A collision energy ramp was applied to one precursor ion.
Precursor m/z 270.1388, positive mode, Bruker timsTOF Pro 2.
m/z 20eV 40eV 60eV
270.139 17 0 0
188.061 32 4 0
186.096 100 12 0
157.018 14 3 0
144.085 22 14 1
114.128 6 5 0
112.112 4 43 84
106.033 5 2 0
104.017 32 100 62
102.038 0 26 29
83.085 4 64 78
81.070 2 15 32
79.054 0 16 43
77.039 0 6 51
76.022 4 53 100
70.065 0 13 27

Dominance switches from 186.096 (C9H16NOS+) to 76.022 (C2H6NS+) across the collision energy range.
{"adduct": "[M+H]+", "fragments": "188.061 C5H10N5OS+, 186.096 C9H16NOS+, 157.018 C4H5N4OS+, 144.085 C7H14NS+, 112.112 C7H14N+, 104.017 C3H6NOS+, 102.038 C4H8NS+, 83.085 C6H11+", "formula": "C11H19N5OS", "smiles": "C1CCCCC1N(C)C(=O)CSc1nnnn1C"}
